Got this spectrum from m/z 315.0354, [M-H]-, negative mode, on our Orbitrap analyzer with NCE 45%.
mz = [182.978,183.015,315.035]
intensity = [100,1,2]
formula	C16H13ClN2OS
groups	amide, benzene ring, thiazole, aryl chloride
smiles	O=C(CCc1ccccc1)Nc1nc2ccc(Cl)cc2s1
